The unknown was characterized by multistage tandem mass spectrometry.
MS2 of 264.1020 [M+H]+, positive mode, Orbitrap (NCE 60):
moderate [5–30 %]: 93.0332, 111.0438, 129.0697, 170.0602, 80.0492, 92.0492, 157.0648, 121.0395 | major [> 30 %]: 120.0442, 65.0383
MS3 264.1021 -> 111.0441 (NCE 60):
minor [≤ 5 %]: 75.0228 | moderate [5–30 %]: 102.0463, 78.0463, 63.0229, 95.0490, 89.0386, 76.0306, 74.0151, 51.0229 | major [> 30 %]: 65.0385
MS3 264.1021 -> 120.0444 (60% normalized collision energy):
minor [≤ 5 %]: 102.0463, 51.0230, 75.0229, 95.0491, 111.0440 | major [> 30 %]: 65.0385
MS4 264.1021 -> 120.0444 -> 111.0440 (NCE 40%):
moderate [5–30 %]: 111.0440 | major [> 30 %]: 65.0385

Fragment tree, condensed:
C17H14NO2+ -(C10H8O)-> C7H6NO+
Candidate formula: C17H13NO2
Chemical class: Benzenoids > Naphthalenes > Naphthols and derivatives
Inferred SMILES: Oc1ccccc1N=Cc1c(O)ccc2ccccc12
Molecule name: HAMNO
